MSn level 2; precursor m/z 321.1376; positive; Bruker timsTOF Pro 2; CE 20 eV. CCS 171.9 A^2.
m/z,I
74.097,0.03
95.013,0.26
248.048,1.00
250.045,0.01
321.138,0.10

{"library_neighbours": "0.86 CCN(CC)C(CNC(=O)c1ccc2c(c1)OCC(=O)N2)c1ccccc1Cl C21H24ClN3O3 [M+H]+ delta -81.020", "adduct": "[M+H]+", "neutral_mass": "320.1292", "formula": "C17H21ClN2O2", "fragments": "248.048 C13H11ClNO2+; 95.013 C5H3O2+", "rdbe": "8", "groups": "amide, tertiary amine, benzene ring, furan, aryl chloride", "smiles": "c1cc(C(=O)NCC(c2ccccc2Cl)N(CC)CC)co1"}
